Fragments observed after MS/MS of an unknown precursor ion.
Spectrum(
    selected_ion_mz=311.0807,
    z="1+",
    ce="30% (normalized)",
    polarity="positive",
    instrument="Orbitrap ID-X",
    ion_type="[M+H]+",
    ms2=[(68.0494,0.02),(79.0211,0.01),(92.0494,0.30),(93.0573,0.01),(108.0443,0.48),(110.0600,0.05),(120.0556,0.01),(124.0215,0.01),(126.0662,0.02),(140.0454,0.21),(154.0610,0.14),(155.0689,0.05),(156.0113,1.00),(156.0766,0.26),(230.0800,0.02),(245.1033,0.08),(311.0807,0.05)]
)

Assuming [M+H]+, what neutral mass results? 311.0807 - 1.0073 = 310.0734 Da.
The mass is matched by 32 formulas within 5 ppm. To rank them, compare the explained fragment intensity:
C12H14N4O4S -0.5 ppm, 100%
C9H15FN4O5S -4.2 ppm, 100%
C10H8F2N8O2 -1.3 ppm, 96%
C11H12FN6O2P -3.0 ppm, 96%
C12H12ClFN6O -3.5 ppm, 86%
Fragment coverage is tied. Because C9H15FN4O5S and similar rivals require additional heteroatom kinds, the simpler C12H14N4O4S is chosen (-0.5 ppm; RDBE 8).
Reading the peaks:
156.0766 C6H10N3O2+, loss of C6H5NO2S
156.0113 C6H6NO2S+, loss of C6H9N3O2
155.0689 C6H9N3O2+, loss of C6H6NO2S
154.0610 C6H8N3O2+, loss of C6H7NO2S
140.0454 C5H6N3O2+, loss of C7H9NO2S
92.0494 C6H6N+, loss of C6H9N3O4S
Assigned: Sulfadoxine / C12H14N4O4S / COc1ncnc(NS(=O)(=O)c2ccc(N)cc2)c1OC
